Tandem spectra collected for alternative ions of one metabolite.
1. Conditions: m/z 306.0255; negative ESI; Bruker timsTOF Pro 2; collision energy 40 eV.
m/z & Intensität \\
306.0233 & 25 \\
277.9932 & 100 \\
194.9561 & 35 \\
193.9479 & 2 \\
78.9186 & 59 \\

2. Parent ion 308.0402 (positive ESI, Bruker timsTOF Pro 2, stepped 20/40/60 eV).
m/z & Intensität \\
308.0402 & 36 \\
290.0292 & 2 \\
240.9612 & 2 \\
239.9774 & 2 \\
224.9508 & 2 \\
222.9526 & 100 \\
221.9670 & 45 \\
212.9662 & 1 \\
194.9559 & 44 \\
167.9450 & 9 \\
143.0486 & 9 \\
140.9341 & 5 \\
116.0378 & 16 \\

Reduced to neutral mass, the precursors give 307.0328 from 306.0255 as [M-H]-, 307.0329 from 308.0402 as [M+H]+.
- Identify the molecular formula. C13H14BrN3O
- Major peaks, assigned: from the [M+H]+ precursor, 222.9526 C8H4BrN2O+, 221.9670 C8H5BrN3+, 194.9559 C7H4BrN2+, 116.0378 C7H4N2+
- Tentative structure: c1(Br)cc(C(=O)NCC2CCC2)c2nc[nH]c2c1
